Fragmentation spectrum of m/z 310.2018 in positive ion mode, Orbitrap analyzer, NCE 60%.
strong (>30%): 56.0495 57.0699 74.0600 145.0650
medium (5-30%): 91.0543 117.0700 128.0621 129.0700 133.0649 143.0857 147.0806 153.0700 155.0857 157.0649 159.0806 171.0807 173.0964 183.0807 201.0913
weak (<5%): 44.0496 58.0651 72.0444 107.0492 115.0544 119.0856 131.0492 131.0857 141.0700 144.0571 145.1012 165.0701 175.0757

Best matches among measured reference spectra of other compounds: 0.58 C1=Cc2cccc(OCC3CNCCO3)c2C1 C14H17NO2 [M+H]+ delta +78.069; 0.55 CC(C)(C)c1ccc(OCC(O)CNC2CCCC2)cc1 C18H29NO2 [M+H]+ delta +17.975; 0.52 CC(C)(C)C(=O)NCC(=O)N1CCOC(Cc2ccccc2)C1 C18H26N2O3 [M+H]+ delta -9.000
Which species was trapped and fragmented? [M+H]+
Identify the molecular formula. C17H27NO4
Main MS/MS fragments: 74.0600 C3H8NO+; 57.0699 C4H9+; 56.0495 C3H6N+
Telltale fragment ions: 91.0543 = benzyl/tropylium; 57.0699 = butyl cation
Chemical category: Benzenoids > Tetralins
Name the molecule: nadolol
What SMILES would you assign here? C(O)(CNC(C)(C)C)COc1cccc2c1CC(O)C(O)C2
